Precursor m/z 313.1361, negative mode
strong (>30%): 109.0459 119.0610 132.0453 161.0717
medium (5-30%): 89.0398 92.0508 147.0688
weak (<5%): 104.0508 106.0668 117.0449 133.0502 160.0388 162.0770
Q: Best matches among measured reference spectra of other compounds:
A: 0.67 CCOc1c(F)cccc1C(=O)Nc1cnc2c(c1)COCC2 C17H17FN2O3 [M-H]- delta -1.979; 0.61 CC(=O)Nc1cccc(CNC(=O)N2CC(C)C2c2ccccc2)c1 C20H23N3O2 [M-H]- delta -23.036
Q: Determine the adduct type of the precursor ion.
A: [M-H]-
Q: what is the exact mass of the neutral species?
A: 314.1431
Q: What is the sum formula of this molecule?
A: C18H19FN2O2
Q: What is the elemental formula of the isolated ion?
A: C18H18FN2O2-
Q: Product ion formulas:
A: 161.0717 C9H9N2O-; 147.0688 C9H9NO-; 132.0453 C8H6NO-; 119.0610 C7H7N2-; 117.0449 C7H5N2-; 109.0459 C7H6F-; 92.0508 C6H6N-; 89.0398 C7H5-
Q: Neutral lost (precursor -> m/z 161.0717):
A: C9H9FO
Q: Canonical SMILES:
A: CC(=O)Nc1ccc(CC(=O)NCCc2cccc(F)c2)cc1
Q: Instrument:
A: Bruker timsTOF Pro 2
Q: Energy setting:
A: 60 eV
Q: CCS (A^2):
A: 172.2
